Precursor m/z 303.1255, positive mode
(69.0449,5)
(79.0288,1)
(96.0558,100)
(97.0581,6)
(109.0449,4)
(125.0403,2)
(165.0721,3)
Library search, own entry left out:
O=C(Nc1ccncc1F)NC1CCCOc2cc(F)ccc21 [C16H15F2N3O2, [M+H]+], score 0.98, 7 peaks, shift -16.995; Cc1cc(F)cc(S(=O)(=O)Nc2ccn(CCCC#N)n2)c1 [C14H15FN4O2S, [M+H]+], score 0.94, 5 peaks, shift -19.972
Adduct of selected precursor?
[M+H]+
Which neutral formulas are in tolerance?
C15H15FN4O2 (+1.1 ppm), C8H15FN10S (-1.2 ppm), C14H19FO6 (+5.5 ppm), C12H21F3O3S (+6.2 ppm), C8H20FN4O5P (+8.9 ppm); 42 CHNOPSFCl formulas within 10 ppm
What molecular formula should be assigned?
C15H15FN4O2
DBE:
10
Can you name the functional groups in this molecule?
urea; benzene ring; pyrimidine; aryl fluoride
SMILES:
c12ccc(F)cc1OCCCC2NC(=O)Nc1ccncn1
Which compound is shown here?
3-(8-fluoro-2,3,4,5-tetrahydro-1-benzoxepin-5-yl)-1-(pyrimidin-4-yl)urea
Which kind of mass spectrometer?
Bruker timsTOF Pro 2
Which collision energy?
stepped 20/40/60 eV
CCS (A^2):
177.7
